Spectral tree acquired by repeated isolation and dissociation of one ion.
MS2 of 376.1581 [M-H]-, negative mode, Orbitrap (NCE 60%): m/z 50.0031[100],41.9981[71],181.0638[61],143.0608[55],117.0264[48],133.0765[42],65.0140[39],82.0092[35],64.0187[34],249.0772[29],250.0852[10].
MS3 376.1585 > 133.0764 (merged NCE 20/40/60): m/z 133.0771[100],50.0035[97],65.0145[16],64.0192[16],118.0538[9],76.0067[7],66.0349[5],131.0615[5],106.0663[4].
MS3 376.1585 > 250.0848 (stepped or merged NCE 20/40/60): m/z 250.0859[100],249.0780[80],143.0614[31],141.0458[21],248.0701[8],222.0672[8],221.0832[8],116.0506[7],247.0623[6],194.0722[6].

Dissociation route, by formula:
C18H20F2N5O2- -(C10H11F2N3O2)-> C8H9N2-
- MolecularFormula: C18H21F2N5O2
- Suggested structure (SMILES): CC(C)Cn1ncc(C(=O)Nc2ccc3c(c2)CCN3C(N)=O)c1C(F)F
